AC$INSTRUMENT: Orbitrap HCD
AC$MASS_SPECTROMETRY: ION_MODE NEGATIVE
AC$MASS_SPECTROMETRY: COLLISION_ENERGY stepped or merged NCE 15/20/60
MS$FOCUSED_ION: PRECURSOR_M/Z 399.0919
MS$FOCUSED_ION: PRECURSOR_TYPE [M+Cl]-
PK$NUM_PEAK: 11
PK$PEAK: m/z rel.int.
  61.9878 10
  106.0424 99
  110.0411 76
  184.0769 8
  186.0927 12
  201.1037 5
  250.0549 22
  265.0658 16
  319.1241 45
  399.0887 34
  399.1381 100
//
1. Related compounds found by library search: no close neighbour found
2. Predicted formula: C21H17FN2O3
3. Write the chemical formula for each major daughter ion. 319.1241 C20H16FN2O-, 186.0927 C12H12NO-, 184.0769 C12H10NO-, 110.0411 C6H5FN-
4. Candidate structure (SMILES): C(=O)(NCC1CN(c2ccc(F)cc2)C(=O)O1)c1cccc2ccccc12
